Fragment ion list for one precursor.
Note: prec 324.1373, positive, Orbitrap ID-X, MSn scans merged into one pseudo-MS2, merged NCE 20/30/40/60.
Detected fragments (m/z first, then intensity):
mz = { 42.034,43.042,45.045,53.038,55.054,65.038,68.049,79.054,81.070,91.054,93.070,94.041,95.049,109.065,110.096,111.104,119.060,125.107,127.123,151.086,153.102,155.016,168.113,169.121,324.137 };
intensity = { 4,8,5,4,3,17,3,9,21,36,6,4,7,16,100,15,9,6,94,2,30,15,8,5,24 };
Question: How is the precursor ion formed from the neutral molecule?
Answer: [M+H]+
Question: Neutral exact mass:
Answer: 323.1304
Question: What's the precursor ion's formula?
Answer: C15H22N3O3S+
Question: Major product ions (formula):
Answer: 155.016 C7H7O2S+, 153.102 C8H13N2O+, 127.123 C7H15N2+, 111.104 C7H13N+, 110.096 C7H12N+, 91.054 C7H7+, 81.070 C6H9+, 65.038 C5H5+
Question: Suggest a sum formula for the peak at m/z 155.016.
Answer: C7H7O2S+
Question: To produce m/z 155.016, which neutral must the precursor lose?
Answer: C8H15N3O
Question: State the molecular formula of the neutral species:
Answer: C15H21N3O3S
Question: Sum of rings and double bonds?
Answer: 7
Question: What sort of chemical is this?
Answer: Benzene and substituted derivatives / Benzenesulfonamides
Question: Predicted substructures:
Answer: sulfonamide, urea, benzene ring, pyrrolidine
Question: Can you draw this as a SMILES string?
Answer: Cc1ccc(S(=O)(=O)NC(=O)NN2CC3CCCC3C2)cc1
Question: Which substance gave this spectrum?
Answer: gliclazide
